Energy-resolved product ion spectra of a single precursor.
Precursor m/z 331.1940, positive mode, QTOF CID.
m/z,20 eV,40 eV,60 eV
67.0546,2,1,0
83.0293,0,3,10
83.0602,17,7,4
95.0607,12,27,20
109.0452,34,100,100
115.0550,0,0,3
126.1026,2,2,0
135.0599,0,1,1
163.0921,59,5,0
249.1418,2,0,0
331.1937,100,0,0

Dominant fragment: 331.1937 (C18H24FN4O+) at low energy, 109.0452 (C7H6F+) at high energy.
Adduct	[M+H]+
Fragments	163.0921 C11H12F+; 109.0452 C7H6F+; 95.0607 C5H7N2+; 83.0602 C4H7N2+
Formula	C18H23FN4O
Name	1-[cyclobutyl(4-fluorophenyl)methyl]-3-methyl-3-[(1-methyl-1H-pyrazol-4-yl)methyl]urea
Smiles	c1cc(F)ccc1C(NC(=O)N(C)Cc1cnn(C)c1)C1CCC1
